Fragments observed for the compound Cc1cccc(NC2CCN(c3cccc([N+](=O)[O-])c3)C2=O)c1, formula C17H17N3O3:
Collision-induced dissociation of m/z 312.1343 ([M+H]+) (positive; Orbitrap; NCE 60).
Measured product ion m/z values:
91.054;5 C7H7+
93.057;6 C6H7N+
105.057;23 C7H7N+
106.065;30 C7H8N+
107.073;100 C7H9N+
108.080;9 C7H10N+
118.065;4 C8H8N+
119.073;6 C8H9N+
131.073;4 C9H9N+
134.096;51 C9H12N+
137.047;3
151.050;18 C7H7N2O2+
